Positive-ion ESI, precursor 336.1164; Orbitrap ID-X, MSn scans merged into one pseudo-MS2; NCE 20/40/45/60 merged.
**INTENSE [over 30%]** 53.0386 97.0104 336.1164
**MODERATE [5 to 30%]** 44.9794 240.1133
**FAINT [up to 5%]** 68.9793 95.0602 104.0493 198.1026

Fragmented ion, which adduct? [M+H]+. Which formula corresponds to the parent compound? C19H17N3OS. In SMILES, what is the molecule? Cc1nc(-c2ccccc2)nc2c1CCC(=O)N2Cc1cccs1. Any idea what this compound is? 4-METHYL-2-PHENYL-8-[(THIOPHEN-2-YL)METHYL]-5H,6H,7H,8H-PYRIDO[2,3-D]PYRIMIDIN-7-ONE.
